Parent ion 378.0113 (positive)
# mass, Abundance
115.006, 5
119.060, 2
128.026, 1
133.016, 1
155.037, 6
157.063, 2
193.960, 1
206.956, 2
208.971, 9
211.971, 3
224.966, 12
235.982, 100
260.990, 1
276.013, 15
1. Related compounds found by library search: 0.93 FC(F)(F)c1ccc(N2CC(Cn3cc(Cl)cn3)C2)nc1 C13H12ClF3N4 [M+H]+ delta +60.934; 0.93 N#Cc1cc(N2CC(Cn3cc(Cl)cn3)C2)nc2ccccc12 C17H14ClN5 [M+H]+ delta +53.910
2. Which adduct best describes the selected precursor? [M+H]+
3. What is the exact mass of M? 377.0043
4. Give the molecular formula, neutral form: C15H13BrClN5
5. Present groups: benzene ring, pyrazole, pyrimidine, aryl chloride, aryl bromide
6. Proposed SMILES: Clc1cnn(CC2CN(c3ncc4cc(Br)ccc4n3)C2)c1
7. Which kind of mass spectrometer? Orbitrap ID-X
8. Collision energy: NCE 60
